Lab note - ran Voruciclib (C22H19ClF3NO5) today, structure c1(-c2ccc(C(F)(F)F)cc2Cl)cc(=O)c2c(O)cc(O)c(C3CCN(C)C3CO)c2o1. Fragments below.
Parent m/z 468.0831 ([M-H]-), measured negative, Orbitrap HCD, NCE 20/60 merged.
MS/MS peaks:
178.087 4
178.987 3 C7H3ClF3-
244.998 3
246.076 2
246.977 3
345.036 2
381.013 15
468.081 100 C22H18ClF3NO5-
